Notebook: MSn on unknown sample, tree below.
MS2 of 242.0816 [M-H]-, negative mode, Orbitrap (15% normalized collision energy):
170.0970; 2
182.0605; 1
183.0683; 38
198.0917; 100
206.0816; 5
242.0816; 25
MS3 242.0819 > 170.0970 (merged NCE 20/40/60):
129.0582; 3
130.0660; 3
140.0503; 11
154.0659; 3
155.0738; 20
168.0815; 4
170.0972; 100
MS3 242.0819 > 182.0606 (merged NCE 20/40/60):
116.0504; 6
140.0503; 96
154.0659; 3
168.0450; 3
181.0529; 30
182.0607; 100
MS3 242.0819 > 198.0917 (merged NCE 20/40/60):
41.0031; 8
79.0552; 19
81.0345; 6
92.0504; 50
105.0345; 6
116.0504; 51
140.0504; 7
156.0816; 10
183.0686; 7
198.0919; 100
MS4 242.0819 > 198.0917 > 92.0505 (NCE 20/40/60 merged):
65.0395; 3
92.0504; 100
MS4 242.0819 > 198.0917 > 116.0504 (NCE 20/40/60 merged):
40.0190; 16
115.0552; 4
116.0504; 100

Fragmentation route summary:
C14H12NO3- -(C2O3)-> C12H12N-
C14H12NO3- -(C2H4O2)-> C12H8NO-
C14H12NO3- -(CO2)-> C13H12NO- -(C7H6O)-> C6H6N-
C14H12NO3- -(CO2)-> C13H12NO- -(C5H6O)-> C8H6N-
- Suggest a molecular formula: C14H13NO3
- Putative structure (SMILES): Cc1cc(=O)n(-c2ccccc2)c(C)c1C(=O)O
